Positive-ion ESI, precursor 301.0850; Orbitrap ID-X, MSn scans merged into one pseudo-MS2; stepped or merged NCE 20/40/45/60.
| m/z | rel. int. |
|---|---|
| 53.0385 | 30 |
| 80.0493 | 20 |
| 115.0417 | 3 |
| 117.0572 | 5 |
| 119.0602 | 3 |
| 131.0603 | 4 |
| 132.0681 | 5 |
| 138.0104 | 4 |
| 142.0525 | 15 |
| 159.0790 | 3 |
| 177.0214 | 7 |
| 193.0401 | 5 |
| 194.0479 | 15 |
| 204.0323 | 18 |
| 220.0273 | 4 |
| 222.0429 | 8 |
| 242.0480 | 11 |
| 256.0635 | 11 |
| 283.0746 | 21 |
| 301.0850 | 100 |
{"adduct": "[M+H]+", "formula": "C15H13ClN4O", "fragments": "283.0746 C15H12ClN4+, 80.0493 C5H6N+, 53.0385 C4H5+", "smiles": "n1c(NC(=O)CC2(C#N)CC2)ccn1-c1ccccc1Cl"}
